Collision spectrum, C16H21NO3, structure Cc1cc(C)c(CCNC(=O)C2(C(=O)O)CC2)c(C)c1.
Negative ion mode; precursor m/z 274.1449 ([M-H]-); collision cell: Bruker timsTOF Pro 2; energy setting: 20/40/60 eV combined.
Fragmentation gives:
**+++, above 30% of base peak** 133.103 [C10H13-] 230.155 [C15H20NO-] 274.145 [C16H20NO3-]
**++, 5-30%** 84.046 [C4H6NO-]
CCS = 176.9
